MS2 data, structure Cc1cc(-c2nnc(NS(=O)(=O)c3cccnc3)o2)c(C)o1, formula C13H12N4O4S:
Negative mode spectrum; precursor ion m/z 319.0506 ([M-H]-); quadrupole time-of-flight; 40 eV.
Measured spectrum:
78.036	518
94.031	25
103.969	31
118.041	112
141.997	518
182.003	1000
